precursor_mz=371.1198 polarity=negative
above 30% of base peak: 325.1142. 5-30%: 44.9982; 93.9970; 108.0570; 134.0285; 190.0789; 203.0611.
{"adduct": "[M+HCOO]-", "formula": "C14H19FN4O2S", "neutral_losses": "CH2O2 (formic acid from the adduct) to 325.1142", "smiles": "Cc1cc(F)ccc1Cn1cc(C(C)(C)NS(C)(=O)=O)nn1", "instrument": "Orbitrap ID-X", "collision_energy": "20% (normalized)"}
